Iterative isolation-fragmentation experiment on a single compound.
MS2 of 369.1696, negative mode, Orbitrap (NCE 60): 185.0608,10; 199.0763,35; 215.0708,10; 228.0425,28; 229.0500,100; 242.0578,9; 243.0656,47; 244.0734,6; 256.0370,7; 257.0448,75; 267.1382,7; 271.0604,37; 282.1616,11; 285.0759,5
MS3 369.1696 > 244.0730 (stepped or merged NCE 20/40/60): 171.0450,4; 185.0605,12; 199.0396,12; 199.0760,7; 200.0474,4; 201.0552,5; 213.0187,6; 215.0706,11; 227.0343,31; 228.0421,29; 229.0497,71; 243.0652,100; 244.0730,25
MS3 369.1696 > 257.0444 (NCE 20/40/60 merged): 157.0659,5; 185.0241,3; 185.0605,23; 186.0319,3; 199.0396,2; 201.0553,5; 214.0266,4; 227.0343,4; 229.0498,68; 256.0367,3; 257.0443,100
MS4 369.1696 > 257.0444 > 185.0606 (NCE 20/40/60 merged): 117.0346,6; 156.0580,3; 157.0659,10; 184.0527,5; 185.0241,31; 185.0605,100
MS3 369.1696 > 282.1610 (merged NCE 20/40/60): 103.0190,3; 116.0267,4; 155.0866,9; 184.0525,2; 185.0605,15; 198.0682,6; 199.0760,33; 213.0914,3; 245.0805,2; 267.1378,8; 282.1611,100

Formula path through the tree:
C22H25O5- -(C8H13O)-> C14H12O4-
C22H25O5- -(C8H16)-> C14H9O5- -(C2O3)-> C12H9O2-
C22H25O5- -(C3H3O3)-> C19H22O2-
{"adduct": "[M-H]-", "formula": "C22H26O5", "smiles": "c1(O)cc2c(c3c1C(C)(CCC=C(C)C)C(C)O3)C(=O)C(C)=C(OC)C2=O", "name": "Furaquinocin C"}
